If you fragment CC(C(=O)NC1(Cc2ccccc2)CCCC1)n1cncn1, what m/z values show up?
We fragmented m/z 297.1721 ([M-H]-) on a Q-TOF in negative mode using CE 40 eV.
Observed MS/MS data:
strong (>30%): 91.0552 205.1101 68.0238
medium (5-30%): 205.1052 94.0403 96.0566 68.0003
Collision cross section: 170.2
